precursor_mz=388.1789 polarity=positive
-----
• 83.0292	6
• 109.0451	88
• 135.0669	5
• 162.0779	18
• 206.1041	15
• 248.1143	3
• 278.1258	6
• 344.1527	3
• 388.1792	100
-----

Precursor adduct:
[M+H]+
What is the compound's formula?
C19H22FN5O3
What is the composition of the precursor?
C19H23FN5O3+
The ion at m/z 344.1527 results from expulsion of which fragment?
C2H4O
Assigned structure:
OC(COCc1ccccc1F)Cn1cnc2c(N3CCOCC3)ncnc21
MS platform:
Bruker timsTOF Pro 2
Collision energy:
stepped 20/40/60 eV
CCS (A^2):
188.9
